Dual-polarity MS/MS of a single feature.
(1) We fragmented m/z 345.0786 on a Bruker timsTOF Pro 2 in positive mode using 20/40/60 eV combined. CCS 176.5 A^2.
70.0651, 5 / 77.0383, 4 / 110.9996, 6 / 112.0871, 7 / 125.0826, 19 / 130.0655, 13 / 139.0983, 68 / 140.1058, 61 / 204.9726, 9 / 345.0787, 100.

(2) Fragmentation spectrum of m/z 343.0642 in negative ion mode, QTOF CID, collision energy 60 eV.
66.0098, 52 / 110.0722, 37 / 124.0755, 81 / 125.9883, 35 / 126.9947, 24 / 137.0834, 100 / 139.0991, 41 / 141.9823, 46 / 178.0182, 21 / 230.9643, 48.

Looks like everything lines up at 344.0713 from 345.0786 as [M+H]+, 344.0715 from 343.0642 as [M-H]- neutral.
Which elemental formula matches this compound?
C13H17ClN4O3S
Annotate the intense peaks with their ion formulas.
from the [M-H]- precursor, 139.0991 C6H11N4-, 137.0834 C6H9N4-, 126.9947 C6H4ClO-, 110.0722 C5H8N3-
Resolved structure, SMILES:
COc1cc(Cl)ccc1S(=O)(=O)Nc1nc(C(C)C)nn1C
